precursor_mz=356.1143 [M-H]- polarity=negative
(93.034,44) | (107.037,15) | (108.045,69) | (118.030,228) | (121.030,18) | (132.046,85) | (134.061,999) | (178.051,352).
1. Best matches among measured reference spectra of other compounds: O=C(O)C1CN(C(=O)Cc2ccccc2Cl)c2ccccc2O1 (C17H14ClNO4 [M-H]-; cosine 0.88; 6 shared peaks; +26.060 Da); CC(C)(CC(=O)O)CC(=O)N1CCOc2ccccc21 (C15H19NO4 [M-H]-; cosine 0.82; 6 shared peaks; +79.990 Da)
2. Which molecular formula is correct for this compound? C19H19NO6
3. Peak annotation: 178.051 C9H8NO3-; 134.061 C8H8NO-; 132.046 C8H6NO-; 118.030 C7H4NO-; 108.045 C6H6NO-
4. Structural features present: carboxylic acid; amide; methoxy; benzene ring
5. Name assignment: 4-[2-(3,4-dimethoxyphenyl)acetyl]-3,4-dihydro-2H-1,4-benzoxazine-2-carboxylic acid
6. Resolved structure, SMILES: COc1ccc(CC(=O)N2CC(C(=O)O)Oc3ccccc32)cc1OC
7. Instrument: Bruker timsTOF Pro 2
8. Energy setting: 40 eV
9. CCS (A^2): 182.7
